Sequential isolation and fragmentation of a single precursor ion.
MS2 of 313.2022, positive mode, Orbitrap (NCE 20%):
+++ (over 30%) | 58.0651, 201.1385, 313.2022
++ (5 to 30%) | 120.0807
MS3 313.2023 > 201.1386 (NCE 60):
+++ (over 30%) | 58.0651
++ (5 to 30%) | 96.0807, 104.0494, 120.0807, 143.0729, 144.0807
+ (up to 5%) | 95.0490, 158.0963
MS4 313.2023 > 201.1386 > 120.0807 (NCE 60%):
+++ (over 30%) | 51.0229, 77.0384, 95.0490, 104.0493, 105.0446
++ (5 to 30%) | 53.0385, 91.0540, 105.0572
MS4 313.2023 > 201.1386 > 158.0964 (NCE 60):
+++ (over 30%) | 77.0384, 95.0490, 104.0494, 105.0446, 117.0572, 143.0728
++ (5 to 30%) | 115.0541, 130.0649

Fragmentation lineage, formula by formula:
C18H25N4O+ -(C5H8N2O)-> C13H17N2+ -(C5H7N)-> C8H10N+
C18H25N4O+ -(C5H8N2O)-> C13H17N2+ -(C2H5N)-> C11H12N+
Question: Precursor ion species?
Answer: [M+H]+
Question: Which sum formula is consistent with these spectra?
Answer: C18H24N4O
Question: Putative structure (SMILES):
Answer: CC(C)c1noc(CN2CC3CN(c4ccccc4)CC3C2)n1
